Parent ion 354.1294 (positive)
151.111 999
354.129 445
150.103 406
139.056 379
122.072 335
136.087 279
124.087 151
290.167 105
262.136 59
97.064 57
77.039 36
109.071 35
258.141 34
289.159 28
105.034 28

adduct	[M+H]+
formula	C16H20FN3O3S
precursor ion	C16H21FN3O3S+
fragments	150.103 C8H12N3+, 139.056 C8H8FO+, 136.087 C7H10N3+, 77.039 C6H5+
groups	sulfone; methoxy; benzene ring; aryl fluoride
smiles	COc1ccc(CS(=O)(=O)Cc2nnc(C3CCC3)n2C)cc1F
instrument	Bruker timsTOF Pro 2
collision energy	20/40/60 eV combined
ccs	179.0
